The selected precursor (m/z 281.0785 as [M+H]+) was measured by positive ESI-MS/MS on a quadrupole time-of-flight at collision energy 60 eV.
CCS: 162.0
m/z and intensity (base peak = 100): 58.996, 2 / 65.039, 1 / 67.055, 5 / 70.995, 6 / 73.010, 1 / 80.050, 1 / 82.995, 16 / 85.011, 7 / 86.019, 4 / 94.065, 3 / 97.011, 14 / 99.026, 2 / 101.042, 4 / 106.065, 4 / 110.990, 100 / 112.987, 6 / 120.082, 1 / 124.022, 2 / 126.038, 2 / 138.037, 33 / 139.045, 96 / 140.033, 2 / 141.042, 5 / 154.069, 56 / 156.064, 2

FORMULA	C13H16N2OS2
RDBE	7
NAME	N-[2-(4-ethyl-5-methyl-1,3-thiazol-2-yl)ethyl]thiophene-2-carboxamide
SMILES	CCc1nc(CCNC(=O)c2cccs2)sc1C
